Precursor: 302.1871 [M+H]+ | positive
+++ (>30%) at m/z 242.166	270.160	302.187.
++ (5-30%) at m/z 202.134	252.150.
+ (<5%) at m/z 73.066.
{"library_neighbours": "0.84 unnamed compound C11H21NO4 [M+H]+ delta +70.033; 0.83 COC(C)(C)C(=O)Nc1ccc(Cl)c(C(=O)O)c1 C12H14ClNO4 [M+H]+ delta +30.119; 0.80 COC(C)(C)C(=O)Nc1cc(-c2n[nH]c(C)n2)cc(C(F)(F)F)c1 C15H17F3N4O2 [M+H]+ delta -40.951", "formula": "C17H23N3O2", "groups": "amide, methoxy, benzene ring, pyrazole", "smiles": "c1cccc(CCc2cc(NC(=O)C(C)(C)OC)[nH]n2)c1C", "instrument": "Bruker timsTOF Pro 2", "collision_energy": "20 eV", "ccs": "177.4"}
